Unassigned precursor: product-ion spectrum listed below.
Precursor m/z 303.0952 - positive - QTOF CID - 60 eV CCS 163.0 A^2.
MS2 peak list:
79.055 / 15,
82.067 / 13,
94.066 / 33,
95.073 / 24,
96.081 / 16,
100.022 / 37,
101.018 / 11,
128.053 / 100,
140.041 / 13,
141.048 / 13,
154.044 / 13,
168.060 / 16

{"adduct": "[M+H]+", "precursor_ion": "C11H19N4O2S2+", "fragments": "100.022 C4H6NS+; 95.073 C6H9N+; 94.066 C6H8N+", "formula": "C11H18N4O2S2", "rdbe": "5", "smiles": "NS(=O)(=O)CC1CCCN(c2nc(C3CC3)ns2)C1"}
